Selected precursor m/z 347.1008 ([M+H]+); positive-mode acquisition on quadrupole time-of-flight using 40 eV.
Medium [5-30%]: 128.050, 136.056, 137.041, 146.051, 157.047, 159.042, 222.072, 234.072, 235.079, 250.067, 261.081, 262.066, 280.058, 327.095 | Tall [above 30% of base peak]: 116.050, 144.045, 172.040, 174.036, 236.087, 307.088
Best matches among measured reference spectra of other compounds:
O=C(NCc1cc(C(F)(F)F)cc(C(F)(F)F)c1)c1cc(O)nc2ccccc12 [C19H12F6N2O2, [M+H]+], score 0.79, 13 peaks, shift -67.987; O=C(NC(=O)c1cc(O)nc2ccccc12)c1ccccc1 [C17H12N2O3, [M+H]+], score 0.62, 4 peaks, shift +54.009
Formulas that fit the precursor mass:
C12H19Cl2F3N4 (-1.0 ppm), C18H13F3N2O2 (+1.8 ppm), C14H20Cl2N4O2 (-8.1 ppm); 102 CHNOPSFCl formulas within 10 ppm
Which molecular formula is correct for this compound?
C18H13F3N2O2
Precursor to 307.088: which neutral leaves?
F2H2
List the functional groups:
amide, benzene ring, pyridine, trifluoromethyl
Give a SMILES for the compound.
O=C(NCc1cccc(C(F)(F)F)c1)c1cc(=O)[nH]c2ccccc12
Name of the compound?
2-oxo-N-{[3-(trifluoromethyl)phenyl]methyl}-1,2-dihydroquinoline-4-carboxamide
